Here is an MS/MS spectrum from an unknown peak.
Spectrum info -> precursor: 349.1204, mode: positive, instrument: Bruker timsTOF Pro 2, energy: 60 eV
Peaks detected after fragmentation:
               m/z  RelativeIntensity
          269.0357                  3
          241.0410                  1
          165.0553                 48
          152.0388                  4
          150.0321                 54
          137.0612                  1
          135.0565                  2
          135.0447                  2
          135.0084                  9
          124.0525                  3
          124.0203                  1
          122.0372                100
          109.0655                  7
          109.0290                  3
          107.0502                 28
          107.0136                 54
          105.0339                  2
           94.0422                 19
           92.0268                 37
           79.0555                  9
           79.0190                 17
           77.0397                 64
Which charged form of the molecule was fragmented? [M+H]+
Give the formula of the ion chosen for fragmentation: C17H18FN2O5+
Formula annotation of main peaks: 269.0357 C14H6FN2O3+, 152.0388 C7H5FN2O+
Which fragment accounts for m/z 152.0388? C7H5FN2O+
Provide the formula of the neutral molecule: C17H17FN2O5
Rings/DBs: 10
Putative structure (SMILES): COC(=O)Nc1cc(NC(=O)c2cc(OC)ccc2OC)ccc1F
